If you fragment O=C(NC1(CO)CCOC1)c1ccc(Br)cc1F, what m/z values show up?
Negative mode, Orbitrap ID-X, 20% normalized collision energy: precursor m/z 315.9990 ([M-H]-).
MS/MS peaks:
s (> 30 %): [295.992; 315.998; 142.050]
m (5–30 %): [41.998; 172.940]
w (≤ 5 %): [78.918]
